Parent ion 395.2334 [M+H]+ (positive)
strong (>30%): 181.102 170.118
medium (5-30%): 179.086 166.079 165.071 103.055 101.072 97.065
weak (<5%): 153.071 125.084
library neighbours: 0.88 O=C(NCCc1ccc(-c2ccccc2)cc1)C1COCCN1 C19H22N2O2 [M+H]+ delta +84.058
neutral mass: 394.2256
candidate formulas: C24H30N2O3 (+1.2 ppm), C20H34F3O2P (+3.2 ppm), C24H30F4 (-5.7 ppm); 54 CHNOPSFCl formulas within 10 ppm
formula: C24H30N2O3
smiles: O=C(CN1CCOC2(CCOCC2)C1)NC(Cc1ccccc1)c1ccccc1
instrument: Bruker timsTOF Pro 2
collision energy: 40 eV
ccs: 200.1
